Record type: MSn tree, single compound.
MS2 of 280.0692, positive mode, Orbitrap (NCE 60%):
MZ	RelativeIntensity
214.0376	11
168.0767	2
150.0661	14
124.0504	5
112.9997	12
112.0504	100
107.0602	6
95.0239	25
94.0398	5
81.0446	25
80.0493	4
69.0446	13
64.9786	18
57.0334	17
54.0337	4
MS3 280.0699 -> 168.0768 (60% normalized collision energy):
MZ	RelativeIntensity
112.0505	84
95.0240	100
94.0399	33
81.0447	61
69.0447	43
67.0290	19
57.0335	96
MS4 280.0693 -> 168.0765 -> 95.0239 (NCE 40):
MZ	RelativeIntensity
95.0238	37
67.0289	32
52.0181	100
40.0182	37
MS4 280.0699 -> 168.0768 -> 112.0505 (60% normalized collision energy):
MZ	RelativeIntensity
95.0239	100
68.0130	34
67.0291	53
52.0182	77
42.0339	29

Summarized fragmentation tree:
C8H15N3O6P+ -(CH5O4P)-> C7H10N3O2+ -(C3H7NO)-> C4H3N2O+
C8H15N3O6P+ -(CH5O4P)-> C7H10N3O2+ -(C3H4O)-> C4H6N3O+
Adduct: [M+H]+
Formula: C8H14N3O6P
Name: Cidofovir
Smiles: Nc1ccn(CC(CO)OCP(=O)(O)O)c(=O)n1
